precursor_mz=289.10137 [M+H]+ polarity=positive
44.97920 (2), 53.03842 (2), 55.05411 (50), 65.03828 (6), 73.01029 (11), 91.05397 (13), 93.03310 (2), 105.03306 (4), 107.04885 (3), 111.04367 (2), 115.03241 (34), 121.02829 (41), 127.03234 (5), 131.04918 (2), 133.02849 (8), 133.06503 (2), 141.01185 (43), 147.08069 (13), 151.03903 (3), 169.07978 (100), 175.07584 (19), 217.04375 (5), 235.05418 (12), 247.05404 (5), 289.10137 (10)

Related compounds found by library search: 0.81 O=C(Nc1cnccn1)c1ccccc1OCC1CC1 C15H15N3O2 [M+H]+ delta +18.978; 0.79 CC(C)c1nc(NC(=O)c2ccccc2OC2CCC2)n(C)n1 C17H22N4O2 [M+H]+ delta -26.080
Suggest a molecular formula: C15H16N2O2S
Product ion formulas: 175.07584 C11H11O2+; 141.01185 C5H5N2OS+; 121.02829 C7H5O2+; 115.03241 C4H7N2S+; 55.05411 C4H7+
Proposed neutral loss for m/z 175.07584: C4H6N2S
Identify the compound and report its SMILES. Cc1cnc(NC(=O)c2ccccc2OCC2CC2)s1
MS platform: Orbitrap ID-X
Collision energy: NCE 20/30/60 merged
